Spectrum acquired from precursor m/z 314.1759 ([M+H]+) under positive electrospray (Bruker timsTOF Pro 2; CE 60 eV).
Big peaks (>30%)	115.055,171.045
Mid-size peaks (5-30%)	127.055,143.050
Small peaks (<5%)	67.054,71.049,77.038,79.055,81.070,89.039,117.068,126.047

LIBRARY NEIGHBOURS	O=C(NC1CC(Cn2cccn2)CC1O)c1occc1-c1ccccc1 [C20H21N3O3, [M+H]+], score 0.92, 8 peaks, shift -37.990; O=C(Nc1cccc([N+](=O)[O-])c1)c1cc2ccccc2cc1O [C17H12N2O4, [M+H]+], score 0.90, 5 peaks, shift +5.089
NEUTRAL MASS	313.1678
FORMULA	C19H23NO3
DIAGNOSTIC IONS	77.038 = phenyl
NAME	N-[4-(oxolan-2-yl)butan-2-yl]-3-phenylfuran-2-carboxamide
SMILES	CC(CCC1CCCO1)NC(=O)c1occc1-c1ccccc1
